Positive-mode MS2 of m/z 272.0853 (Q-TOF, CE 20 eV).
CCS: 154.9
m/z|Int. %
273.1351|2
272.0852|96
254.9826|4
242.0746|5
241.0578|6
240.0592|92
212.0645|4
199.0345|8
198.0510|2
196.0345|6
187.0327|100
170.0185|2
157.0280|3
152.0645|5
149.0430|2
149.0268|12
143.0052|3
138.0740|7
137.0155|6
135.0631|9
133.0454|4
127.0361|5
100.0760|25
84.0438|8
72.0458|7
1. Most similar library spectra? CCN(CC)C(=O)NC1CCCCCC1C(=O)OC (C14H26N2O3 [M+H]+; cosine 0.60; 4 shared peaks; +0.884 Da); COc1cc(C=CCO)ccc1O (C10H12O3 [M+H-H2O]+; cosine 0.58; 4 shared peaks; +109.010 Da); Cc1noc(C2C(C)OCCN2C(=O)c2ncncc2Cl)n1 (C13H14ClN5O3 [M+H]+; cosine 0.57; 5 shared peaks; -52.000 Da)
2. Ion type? [M+H-CH3OH]+
3. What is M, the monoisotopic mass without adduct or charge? 303.1037
4. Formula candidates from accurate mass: C15H17N3O2S (+0.3 ppm), C15H14F5N (-1.3 ppm), C14H19ClFNO3 (+1.6 ppm), C9H23Cl2N5S (-2.9 ppm), C11H23ClFNO3S (-9.5 ppm); 45 CHNOPSFCl formulas within 10 ppm
5. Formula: C14H19ClFNO3
6. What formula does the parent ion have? C13H16ClFNO2+
7. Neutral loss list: CH4O (methanol) to 240.0592
8. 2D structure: C1CN(CC(OC)OC)CC(c2ccc(F)cc2Cl)O1
